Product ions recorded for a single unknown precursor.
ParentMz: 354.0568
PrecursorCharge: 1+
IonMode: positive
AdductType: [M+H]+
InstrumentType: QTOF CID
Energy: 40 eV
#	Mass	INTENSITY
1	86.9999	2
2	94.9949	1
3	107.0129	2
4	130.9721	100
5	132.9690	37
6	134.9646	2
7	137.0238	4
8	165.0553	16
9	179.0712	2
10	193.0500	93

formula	C16H16ClNO4S
smiles	COc1cc(C(=O)N(C)Cc2ccc(Cl)s2)cc2c1OCCO2
